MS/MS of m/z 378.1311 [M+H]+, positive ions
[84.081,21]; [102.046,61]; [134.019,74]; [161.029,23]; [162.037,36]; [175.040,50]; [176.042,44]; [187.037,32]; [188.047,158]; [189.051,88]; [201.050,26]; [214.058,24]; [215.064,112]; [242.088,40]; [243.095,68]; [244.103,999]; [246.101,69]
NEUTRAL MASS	377.1232
FORMULA	C18H23N3O2S2
FRAGMENTS	244.103 C14H16N2S+; 243.095 C14H15N2S+; 242.088 C14H14N2S+; 215.064 C12H11N2S+; 176.042 C9H8N2S+
RDBE	9
SMILES	O=S(=O)(c1ccc(-c2csc(N3CCCCC3)n2)cc1)N1CCCC1
INSTRUMENT	Bruker timsTOF Pro 2
COLLISION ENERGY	60 eV
CCS	198.7
